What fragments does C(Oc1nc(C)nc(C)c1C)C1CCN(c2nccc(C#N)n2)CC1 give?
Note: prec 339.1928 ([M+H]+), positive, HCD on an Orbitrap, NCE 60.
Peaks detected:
strong (>30%): 201.113 [C11H13N4+] 133.051 [C6H5N4+]
medium (5-30%): 173.082 [C9H9N4+] 159.066 [C8H7N4+] 147.066 [C7H7N4+] 139.086 [C7H11N2O+] 81.070 [C6H9+] 69.070 [C5H9+]
weak (<5%): 121.051 [C5H5N4+] 98.060 79.054 [C6H7+] 55.054 [C4H7+]
